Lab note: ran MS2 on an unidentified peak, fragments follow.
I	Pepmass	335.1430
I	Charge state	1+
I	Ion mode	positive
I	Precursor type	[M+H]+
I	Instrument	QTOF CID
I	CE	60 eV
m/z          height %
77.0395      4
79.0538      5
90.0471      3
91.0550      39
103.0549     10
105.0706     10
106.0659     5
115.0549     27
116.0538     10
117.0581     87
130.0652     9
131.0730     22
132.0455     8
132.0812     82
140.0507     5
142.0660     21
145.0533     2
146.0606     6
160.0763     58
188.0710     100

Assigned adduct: [M+H]+. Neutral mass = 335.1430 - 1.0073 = 334.1357 Da.
Mass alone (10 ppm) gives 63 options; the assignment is C17H22N2O3S, error +1.8 ppm, RDBE 8.
Product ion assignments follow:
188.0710 C11H10NO2+, loss of C6H13NOS
160.0763 C10H10NO+, loss of C7H13NO2S
132.0812 C9H10N+, loss of C8H13NO3S
131.0730 C9H9N+, loss of C8H14NO3S
117.0581 C8H7N+, loss of C9H16NO3S
115.0549 C9H7+, loss of C8H16N2O3S
91.0550 C7H7+, loss of C10H16N2O3S; benzyl/tropylium
Output: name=1-methyl-6-(6-methyl-1-oxo-1lambda4,4-thiazepane-4-carbonyl)-1,2,3,4-tetrahydroquinolin-2-one; formula=C17H22N2O3S; smiles=CC1CN(C(=O)c2ccc3c(c2)CCC(=O)N3C)CCS(=O)C1
